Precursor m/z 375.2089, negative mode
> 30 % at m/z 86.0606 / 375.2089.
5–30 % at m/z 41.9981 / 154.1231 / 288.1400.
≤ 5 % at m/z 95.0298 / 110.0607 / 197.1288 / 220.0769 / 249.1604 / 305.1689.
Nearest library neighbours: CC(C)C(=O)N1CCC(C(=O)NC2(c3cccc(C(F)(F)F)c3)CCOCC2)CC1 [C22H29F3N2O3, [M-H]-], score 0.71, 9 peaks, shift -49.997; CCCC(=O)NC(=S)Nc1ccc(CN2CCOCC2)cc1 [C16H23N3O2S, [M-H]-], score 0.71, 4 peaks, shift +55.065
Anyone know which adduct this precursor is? [M-H]-
Which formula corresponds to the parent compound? C21H29FN2O3
Suggested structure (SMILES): C(=O)(C(C)C)N1CCC(C(=O)NC2(c3ccc(F)cc3)CCOCC2)CC1
Instrument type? Orbitrap ID-X
CE: stepped or merged NCE 20/45/60
